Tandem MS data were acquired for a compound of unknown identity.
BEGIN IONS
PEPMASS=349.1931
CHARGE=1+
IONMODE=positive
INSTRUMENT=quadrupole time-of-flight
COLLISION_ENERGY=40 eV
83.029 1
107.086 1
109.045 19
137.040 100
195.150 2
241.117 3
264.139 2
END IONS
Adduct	[M+H]+
Formula	C19H25FN2O3
Smiles	Cc1cc(F)cc(C(=O)N2CCC(CC3OCCC3C(N)=O)CC2)c1
